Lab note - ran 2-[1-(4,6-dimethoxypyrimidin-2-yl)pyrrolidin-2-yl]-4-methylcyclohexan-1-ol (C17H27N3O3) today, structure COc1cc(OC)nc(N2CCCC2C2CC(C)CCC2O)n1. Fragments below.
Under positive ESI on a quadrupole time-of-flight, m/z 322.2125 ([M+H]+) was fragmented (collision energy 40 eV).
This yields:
  81.0711	3.9
  93.0711	6.2
  95.0869	3.9
  107.0868	5.1
  139.0514	5.2
  156.0779	14.9
  168.0777	43.7
  182.0942	3.5
  194.0933	7.6
  208.1089	100.0
  222.1247	4.6
  304.2035	18.1
